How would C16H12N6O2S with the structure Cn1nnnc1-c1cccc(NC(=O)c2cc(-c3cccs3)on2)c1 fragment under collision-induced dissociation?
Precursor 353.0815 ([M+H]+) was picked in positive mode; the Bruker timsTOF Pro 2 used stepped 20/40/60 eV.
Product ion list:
90.035 <12> = C6H4N+
105.058 <4>
110.991 <13>
118.029 <3> = C7H4NO+
122.006 <6> = C6H4NS+
132.045 <3>
132.069 <8>
144.033 <8>
145.040 <11>
159.056 <98> = C9H7N2O+
174.067 <4>
177.996 <30> = C8H4NO2S+
202.073 <5> = C9H8N5O+
296.050 <26>
310.065 <100>
353.082 <48> = C16H13N6O2S+
Ion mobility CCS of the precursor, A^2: 189.5
